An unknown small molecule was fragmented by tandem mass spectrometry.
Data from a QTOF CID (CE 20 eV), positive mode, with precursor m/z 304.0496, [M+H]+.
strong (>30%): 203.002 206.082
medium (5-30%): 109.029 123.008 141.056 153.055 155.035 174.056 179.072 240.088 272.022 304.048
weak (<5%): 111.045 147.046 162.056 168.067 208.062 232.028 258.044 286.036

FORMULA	C11H13NO7S
SMILES	COC(=O)c1cc(S(=O)(=O)N2CC(C(=O)O)C2)oc1C
